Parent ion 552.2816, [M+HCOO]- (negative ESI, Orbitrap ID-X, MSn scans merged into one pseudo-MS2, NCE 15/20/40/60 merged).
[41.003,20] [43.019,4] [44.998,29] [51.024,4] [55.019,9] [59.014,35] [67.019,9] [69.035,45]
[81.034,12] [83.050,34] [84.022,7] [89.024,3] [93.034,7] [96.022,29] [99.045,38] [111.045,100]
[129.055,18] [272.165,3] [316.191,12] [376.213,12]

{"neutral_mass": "507.2832", "formula": "C27H41NO8", "fragments": "111.045 C6H7O2-; 99.045 C5H7O2-; 69.035 C4H5O-", "class": "Lipids and lipid-like molecules / Fatty Acyls", "smiles": "CC(=O)OC(C)C=CC(=O)NC1CC(C)C(CC=C(C)C=CC2OC(C)(O)CC3(CO3)C2O)OC1C"}
